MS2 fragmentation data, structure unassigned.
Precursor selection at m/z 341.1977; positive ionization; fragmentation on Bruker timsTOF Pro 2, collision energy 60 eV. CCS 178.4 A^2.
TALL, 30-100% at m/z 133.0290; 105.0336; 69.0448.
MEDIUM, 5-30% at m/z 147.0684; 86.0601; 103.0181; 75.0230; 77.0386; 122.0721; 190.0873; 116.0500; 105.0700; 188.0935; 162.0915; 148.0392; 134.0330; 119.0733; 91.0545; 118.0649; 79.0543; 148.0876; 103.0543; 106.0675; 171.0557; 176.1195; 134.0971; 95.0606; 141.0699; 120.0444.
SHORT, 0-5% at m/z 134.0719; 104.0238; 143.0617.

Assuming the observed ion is [M+H]+, M is 341.1977 - 1.0073 = 340.1904 Da.
39 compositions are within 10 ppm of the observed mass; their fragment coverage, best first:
C19H24N4O2 +1.5 ppm, 97%
C16H25FN4O3 -1.9 ppm, 96%
C16H28N4O2S -8.4 ppm, 94%
C17H29N2O3P -3.4 ppm, 93%
C14H25ClN8 +4.0 ppm, 89%
Fragment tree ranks C19H24N4O2 first (+1.5 ppm, RDBE 10).
Fragment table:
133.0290 C8H5O2+, loss of C11H20N4
105.0336 C7H5O+, loss of C12H20N4O; benzoyl
103.0181 C7H3O+, loss of C12H22N4O
86.0601 C4H8NO+, loss of C15H17N3O
69.0448 C3H5N2+, loss of C16H20N2O2
Structural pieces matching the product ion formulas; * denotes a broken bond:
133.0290 *C(=O)c1cccc(C(*)=O)c1
86.0601 *C(=O)N(C)CC
69.0448 *n1ccnc1
Final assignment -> N1-ethyl-N3-[2-(1H-imidazol-1-yl)cyclopentyl]-N1-methylbenzene-1,3-dicarboxamide, C19H24N4O2, CCN(C)C(=O)c1cccc(C(=O)NC2CCCC2n2ccnc2)c1
